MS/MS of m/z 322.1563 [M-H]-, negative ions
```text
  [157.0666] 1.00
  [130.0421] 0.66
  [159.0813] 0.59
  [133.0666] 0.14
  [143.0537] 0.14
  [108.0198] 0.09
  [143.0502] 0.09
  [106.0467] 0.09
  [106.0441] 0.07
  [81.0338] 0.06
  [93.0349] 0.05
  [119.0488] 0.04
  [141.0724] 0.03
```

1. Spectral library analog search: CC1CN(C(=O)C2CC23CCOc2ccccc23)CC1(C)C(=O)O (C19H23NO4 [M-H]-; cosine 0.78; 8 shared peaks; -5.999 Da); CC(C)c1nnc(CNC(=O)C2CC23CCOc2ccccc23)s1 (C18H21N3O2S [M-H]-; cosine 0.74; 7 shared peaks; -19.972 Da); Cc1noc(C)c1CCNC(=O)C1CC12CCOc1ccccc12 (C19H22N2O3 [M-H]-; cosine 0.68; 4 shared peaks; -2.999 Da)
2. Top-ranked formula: C19H21N3O2
3. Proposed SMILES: O=C(Nc1cnn(CC2CC2)c1)C1CC12CCOc1ccccc12
4. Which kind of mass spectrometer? Bruker timsTOF Pro 2
5. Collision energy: 60 eV
6. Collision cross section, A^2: 186.2
